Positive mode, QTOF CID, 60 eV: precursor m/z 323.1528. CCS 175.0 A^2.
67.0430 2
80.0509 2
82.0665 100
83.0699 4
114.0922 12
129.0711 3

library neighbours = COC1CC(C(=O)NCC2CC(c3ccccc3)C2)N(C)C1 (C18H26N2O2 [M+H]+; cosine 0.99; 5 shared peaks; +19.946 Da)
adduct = [M+H]+
formula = C17H23ClN2O2
fragments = 114.0922 C6H12NO+, 82.0665 C5H8N+
rdbe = 7
smiles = COC1CC(C(=O)NCC2(c3cccc(Cl)c3)CC2)N(C)C1
